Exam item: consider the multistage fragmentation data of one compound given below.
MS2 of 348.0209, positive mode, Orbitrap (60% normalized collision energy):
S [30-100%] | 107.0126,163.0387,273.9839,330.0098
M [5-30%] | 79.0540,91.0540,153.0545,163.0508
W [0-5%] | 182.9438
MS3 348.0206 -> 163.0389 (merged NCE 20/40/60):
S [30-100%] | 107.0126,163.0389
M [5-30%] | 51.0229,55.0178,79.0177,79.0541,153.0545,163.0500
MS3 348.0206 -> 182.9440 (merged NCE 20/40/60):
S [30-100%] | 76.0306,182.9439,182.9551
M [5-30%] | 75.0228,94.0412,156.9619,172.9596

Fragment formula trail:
C15H11ClN3O3S+ -(C6H4ClN3S)-> C9H7O3+
1. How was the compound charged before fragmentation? [M+H]+
2. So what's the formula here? C15H10ClN3O3S
3. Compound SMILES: O=C(Nc1c(Cl)ccc2nsnc12)c1ccc2c(c1)OCCO2
